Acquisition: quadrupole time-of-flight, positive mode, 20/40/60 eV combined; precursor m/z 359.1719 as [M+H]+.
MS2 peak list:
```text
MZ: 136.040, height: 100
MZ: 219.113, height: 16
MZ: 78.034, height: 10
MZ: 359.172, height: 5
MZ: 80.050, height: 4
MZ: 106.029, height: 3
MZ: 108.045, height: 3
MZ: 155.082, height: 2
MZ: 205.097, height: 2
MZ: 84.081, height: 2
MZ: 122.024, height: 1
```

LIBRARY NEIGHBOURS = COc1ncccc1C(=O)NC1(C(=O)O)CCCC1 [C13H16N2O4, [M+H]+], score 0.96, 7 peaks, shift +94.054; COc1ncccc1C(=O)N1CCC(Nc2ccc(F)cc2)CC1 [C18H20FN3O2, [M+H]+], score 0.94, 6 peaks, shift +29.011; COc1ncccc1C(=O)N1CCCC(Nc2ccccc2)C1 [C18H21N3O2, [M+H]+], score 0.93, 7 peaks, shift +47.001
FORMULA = C18H22N4O4
FRAGMENTS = 219.113 C12H15N2O2+, 136.040 C7H6NO2+, 78.034 C5H4N+
SMILES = COc1ncccc1C(=O)N1CCCCC1c1nnc(C2CCCO2)o1
